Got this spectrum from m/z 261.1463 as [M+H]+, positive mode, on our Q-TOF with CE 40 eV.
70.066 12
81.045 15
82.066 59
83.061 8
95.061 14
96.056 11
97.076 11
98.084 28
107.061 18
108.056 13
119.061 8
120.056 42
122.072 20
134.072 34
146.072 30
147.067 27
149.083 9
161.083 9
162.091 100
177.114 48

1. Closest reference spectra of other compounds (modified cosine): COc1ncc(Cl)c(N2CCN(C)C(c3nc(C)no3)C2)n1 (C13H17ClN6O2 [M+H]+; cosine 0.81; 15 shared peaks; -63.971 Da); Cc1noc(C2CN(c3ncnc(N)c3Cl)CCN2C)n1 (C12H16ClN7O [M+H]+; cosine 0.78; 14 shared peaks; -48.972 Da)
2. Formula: C12H16N6O
3. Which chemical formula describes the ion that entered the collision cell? C12H17N6O+
4. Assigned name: 2-[4-methyl-3-(3-methyl-1,2,4-oxadiazol-5-yl)piperazin-1-yl]pyrazine
5. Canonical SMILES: Cc1noc(C2CN(c3cnccn3)CCN2C)n1
